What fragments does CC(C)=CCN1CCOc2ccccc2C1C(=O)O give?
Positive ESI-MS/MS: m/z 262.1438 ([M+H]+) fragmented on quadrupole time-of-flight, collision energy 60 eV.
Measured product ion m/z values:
69.071 = 4
77.040 = 42
91.055 = 36
93.033 = 3
93.070 = 11
102.034 = 11
102.046 = 3
103.055 = 42
105.034 = 9
107.051 = 8
118.066 = 8
120.045 = 24
120.081 = 7
121.066 = 24
130.066 = 4
130.076 = 2
131.050 = 43
133.053 = 13
146.061 = 11
148.077 = 100
